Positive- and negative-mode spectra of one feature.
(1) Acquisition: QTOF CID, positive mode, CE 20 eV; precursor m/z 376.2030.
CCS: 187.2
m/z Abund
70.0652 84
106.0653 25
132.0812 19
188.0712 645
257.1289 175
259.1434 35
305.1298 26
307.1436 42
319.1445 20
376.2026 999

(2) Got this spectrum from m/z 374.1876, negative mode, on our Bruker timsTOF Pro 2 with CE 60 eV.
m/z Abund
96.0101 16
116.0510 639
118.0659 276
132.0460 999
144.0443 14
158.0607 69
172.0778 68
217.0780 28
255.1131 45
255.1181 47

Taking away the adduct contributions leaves 375.1957 from 376.2030 as [M+H]+; 375.1949 from 374.1876 as [M-H]-.
- Formula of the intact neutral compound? C23H25N3O2
- Note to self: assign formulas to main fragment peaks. from the [M+H]+ precursor, 307.1436 C19H19N2O2+; 259.1434 C15H19N2O2+; 257.1289 C15H17N2O2+; 188.0712 C11H10NO2+; 70.0652 C4H8N+
- Report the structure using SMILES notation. O=C(Nc1ccccc1CN1CCc2ccccc21)C1CC(=O)N(C2CC2)C1
